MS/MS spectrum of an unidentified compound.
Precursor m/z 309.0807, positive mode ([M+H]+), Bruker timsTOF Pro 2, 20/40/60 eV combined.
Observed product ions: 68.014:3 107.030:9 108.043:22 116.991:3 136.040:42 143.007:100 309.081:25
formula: C15H14ClFN2O2
smiles: c1(F)cccc(Cl)c1CN(C)C(=O)c1conc1C1CC1
